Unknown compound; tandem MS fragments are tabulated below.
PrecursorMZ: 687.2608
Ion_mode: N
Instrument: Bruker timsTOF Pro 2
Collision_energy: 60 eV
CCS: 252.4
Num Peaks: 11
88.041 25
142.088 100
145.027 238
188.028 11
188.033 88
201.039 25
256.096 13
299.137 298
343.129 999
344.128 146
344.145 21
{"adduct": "[2M-H]-", "formula": "C16H19F3N2O3", "smiles": "CN(CC(=O)O)C1CCN(C(=O)c2cccc(C(F)(F)F)c2)CC1"}
